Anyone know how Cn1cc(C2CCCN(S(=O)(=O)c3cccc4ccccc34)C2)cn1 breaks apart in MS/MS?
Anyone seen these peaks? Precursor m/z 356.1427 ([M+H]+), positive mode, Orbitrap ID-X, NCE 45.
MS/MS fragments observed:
70.0650 11 C4H8N+
83.0602 8 C4H7N2+
95.0603 67 C5H7N2+
109.0759 4 C6H9N2+
121.0759 7 C7H9N2+
122.0837 11 C7H10N2+
127.0545 5 C10H7+
133.0760 8 C8H9N2+
135.0917 4 C8H11N2+
137.1072 9 C8H13N2+
143.0490 16
145.0647 63
148.0994 10 C9H12N2+
149.1073 47 C9H13N2+
155.0602 100
164.1182 10 C9H14N3+
175.0214 5 C10H7OS+
191.0160 43 C10H7O2S+
220.0427 16 C11H10NO2S+
356.1419 5 C19H22N3O2S+
